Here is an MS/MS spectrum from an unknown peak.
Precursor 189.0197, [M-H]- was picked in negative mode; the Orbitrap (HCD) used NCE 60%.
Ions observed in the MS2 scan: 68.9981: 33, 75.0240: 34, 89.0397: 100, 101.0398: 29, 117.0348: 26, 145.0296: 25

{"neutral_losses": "CO2 (carbon dioxide) to 145.0296", "formula": "C10H6O4", "smiles": "O=C(O)c1ccc2c(=O)ccoc2c1"}
